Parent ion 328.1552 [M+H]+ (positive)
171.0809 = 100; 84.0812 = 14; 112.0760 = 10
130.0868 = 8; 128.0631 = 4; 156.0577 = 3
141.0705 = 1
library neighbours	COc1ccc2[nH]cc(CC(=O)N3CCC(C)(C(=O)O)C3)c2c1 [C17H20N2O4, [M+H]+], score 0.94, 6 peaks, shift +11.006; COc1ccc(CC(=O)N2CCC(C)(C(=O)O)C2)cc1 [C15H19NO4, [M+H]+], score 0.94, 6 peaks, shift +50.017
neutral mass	327.1471
candidate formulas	C19H21NO4 (+2.6 ppm), C11H25N3O6S (+4.6 ppm), C14H30ClNOS2 (+6.7 ppm); 39 CHNOPSFCl formulas within 10 ppm
formula	C19H21NO4
precursor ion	C19H22NO4+
smiles	COc1ccc2cccc(CC(=O)N3CCC(C)(C(=O)O)C3)c2c1
name	1-[2-(7-methoxynaphthalen-1-yl)acetyl]-3-methylpyrrolidine-3-carboxylic acid
instrument	Bruker timsTOF Pro 2
collision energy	40 eV
ccs	175.4
